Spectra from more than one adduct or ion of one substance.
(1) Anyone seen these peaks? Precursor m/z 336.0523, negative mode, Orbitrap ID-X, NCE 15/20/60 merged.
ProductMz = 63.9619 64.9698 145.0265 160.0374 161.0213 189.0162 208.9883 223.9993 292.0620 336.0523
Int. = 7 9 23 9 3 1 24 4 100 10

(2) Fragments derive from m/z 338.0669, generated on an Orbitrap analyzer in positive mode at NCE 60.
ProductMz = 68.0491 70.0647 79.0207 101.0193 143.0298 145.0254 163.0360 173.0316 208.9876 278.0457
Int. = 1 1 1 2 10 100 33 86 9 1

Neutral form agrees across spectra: 337.0596 from 336.0523 as [M-H]-, 337.0596 from 338.0669 as [M+H]+.
Formula: C13H14F3NO4S
Fragments: from the [M-H]- precursor, 292.0620 C12H13F3NO2S-, 145.0265 C7H4F3-, 64.9698 HO2S-, 63.9619 O2S-
Smiles: O=C(O)CC1CCCN1S(=O)(=O)c1cccc(C(F)(F)F)c1
